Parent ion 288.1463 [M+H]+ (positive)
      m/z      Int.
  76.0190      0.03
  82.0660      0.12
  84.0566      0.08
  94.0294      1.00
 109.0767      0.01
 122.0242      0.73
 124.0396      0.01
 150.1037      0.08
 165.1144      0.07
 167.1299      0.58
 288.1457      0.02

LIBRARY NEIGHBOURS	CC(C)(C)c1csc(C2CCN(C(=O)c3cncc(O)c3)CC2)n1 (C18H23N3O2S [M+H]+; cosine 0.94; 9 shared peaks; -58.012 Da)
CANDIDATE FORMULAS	C11H18FN5O3 (-1.2 ppm), C14H17N5O2 (+2.8 ppm), C12H22N3O3P (-3.0 ppm), C13H22ClN3O2 (-3.6 ppm), C7H22FN7S2 (+9.8 ppm); 19 CHNOPSFCl formulas within 10 ppm
FORMULA	C14H17N5O2
FRAGMENTS	167.1299 C8H15N4+; 165.1144 C8H13N4+; 150.1037 C8H12N3+; 122.0242 C6H4NO2+; 94.0294 C5H4NO+; 84.0566 C3H6N3+; 82.0660 C5H8N+
GROUPS	amide; pyridine; piperidine
SMILES	Cn1cnnc1C1CCN(C(=O)c2cncc(O)c2)CC1
NAME	5-[4-(4-methyl-4H-1,2,4-triazol-3-yl)piperidine-1-carbonyl]pyridin-3-ol
INSTRUMENT	Bruker timsTOF Pro 2
COLLISION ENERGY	40 eV
CCS	166.1
